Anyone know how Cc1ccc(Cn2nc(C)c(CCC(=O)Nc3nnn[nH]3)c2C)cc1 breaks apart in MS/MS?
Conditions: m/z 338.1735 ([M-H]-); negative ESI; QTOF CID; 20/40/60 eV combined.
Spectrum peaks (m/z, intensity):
big peaks [> 30 %]: m/z 295.157, 338.174 [C17H20N7O-]
mid-size peaks [5–30 %]: m/z 84.032 [CH2N5-], 253.133 [C16H17N2O-]
small peaks [≤ 5 %]: m/z 148.064, 149.071 [C8H9N2O-]
